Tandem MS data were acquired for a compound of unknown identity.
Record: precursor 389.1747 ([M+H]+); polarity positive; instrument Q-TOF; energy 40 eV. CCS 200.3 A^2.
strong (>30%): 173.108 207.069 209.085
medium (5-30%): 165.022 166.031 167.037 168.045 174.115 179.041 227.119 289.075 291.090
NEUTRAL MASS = 388.1666
PRECURSOR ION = C20H26ClN4O2+
FRAGMENTS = 291.090 C15H16ClN2O2+; 289.075 C15H14ClN2O2+; 227.119 C14H15N2O+; 209.085 C11H14ClN2+; 207.069 C11H12ClN2+; 174.115 C11H14N2+; 173.108 C11H13N2+; 167.037 C8H8ClN2+
FORMULA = C20H25ClN4O2
RDBE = 10
GROUPS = amide, aniline nitrogen, benzene ring, aryl chloride
NAME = 3-(3-tert-butyl-1,2,4-oxadiazol-5-yl)-1-(7-chloro-4-cyclopropyl-1,2,3,4-tetrahydroquinoxalin-1-yl)propan-1-one
SMILES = CC(C)(C)c1noc(CCC(=O)N2CCN(C3CC3)c3ccc(Cl)cc32)n1
